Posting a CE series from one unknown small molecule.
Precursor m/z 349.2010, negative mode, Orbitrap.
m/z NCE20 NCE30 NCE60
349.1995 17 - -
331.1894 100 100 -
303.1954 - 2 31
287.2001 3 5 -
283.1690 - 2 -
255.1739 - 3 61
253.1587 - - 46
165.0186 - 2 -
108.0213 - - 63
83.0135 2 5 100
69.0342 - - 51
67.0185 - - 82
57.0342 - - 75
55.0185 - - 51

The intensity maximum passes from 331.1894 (C20H27O4-) at low energy to 83.0135 (C4H3O2-) at high energy.
Adduct: [M-H]-
Annotated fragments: 331.1894 C20H27O4-, 303.1954 C19H27O3-, 255.1739 C18H23O-, 253.1587 C18H21O-, 108.0213 C6H4O2-, 83.0135 C4H3O2-, 69.0342 C4H5O-, 67.0185 C4H3O-
Molecular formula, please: C20H30O5
What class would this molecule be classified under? Prenol lipids / Terpene lactones
Propose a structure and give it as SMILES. C=C1CCC2C(C)(CO)C(O)CCC2(C)C1CC(O)C1=CCOC1=O
Natural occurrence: Andrographis paniculata
